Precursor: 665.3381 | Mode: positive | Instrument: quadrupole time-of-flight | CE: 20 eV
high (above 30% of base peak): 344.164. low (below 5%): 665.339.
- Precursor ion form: [2M+Na]+
- exact_mass_neutral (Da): 321.1740
- Which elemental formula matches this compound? C18H24FNO3
